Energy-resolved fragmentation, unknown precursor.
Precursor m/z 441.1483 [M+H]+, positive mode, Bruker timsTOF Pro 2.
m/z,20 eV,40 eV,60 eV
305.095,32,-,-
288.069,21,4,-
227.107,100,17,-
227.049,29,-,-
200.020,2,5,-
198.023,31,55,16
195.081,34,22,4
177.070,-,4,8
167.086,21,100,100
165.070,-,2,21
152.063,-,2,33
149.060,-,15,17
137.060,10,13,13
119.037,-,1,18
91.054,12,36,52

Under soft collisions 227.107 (C15H15O2+) leads; under hard collisions 167.086 (C13H11+) leads.
{"formula": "C23H24N2O5S", "smiles": "c1(CNC(=O)c2ccccc2NS(C)(=O)=O)ccc(OCc2ccccc2)c(OC)c1", "name": "N-{[4-(benzyloxy)-3-methoxyphenyl]methyl}-2-methanesulfonamidobenzamide"}
